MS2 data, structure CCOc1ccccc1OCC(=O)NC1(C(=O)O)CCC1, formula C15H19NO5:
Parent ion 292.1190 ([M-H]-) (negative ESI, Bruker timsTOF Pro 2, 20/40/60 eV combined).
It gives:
(109.029, 1.00); (108.021, 0.65); (137.061, 0.53); (124.041, 0.47); (292.119, 0.39); (154.051, 0.24); (126.020, 0.19); (114.057, 0.18); (96.045, 0.03); (177.056, 0.03); (86.024, 0.03); (148.016, 0.02)
CCS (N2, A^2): 170.7
